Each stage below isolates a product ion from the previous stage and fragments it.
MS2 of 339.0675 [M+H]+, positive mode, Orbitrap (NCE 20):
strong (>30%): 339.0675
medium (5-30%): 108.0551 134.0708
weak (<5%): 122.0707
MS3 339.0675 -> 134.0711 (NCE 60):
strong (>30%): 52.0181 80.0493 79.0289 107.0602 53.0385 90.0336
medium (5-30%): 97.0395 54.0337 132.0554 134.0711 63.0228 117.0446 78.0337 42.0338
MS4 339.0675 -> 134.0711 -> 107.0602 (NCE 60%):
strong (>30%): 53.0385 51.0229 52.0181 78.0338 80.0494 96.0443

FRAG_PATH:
C14H16ClN4O2S+ -(C7H8ClNO2S)-> C7H8N3+ -(CHN)-> C6H7N2+
formula	C14H15ClN4O2S
smiles	Cc1ccc(S(=O)(=O)NC2CN(c3cnccn3)C2)cc1Cl
